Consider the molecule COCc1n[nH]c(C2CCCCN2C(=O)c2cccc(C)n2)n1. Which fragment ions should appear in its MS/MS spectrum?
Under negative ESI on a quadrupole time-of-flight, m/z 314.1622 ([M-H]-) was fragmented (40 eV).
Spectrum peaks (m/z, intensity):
mz,intensity,formula
178.099,999,C9H12N3O-
135.057,204,C7H7N2O-
314.161,181,C16H20N5O2-
147.080,124,
151.077,110,
146.073,105,C8H8N3-
148.087,99,C8H10N3-
164.082,94,C8H10N3O-
CCS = 180.8
